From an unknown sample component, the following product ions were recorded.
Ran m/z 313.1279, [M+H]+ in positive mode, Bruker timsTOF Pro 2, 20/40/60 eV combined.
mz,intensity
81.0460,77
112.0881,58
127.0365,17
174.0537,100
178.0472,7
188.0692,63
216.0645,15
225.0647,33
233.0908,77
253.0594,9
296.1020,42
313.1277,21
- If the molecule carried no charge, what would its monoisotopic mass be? 312.1198
- What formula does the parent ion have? C14H16F3N4O+
- What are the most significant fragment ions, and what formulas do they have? 296.1020 C14H13F3N3O+; 233.0908 C10H12F3N2O+; 188.0692 C9H9F3N+; 174.0537 C8H7F3N+; 112.0881 C5H10N3+
- What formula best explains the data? C14H15F3N4O
- Calculate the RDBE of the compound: 8
- What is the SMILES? CN(Cc1c[nH]cn1)C(=O)C(N)c1cccc(C(F)(F)F)c1
- Common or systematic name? 2-amino-N-[(1H-imidazol-4-yl)methyl]-N-methyl-2-[3-(trifluoromethyl)phenyl]acetamide
